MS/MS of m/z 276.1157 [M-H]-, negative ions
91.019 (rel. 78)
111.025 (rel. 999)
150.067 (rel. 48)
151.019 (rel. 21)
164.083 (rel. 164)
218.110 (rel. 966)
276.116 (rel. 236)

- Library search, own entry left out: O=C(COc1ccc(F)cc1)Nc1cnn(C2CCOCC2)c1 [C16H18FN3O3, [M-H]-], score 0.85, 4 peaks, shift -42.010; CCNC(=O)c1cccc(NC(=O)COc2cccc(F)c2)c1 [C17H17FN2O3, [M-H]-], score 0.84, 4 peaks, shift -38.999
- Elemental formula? C14H16FN3O2
- SMILES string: CC(C)c1cc(NC(=O)COc2ccc(F)cc2)[nH]n1
- Instrument: Bruker timsTOF Pro 2
- Energy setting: stepped 20/40/60 eV
- CCS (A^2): 169.1
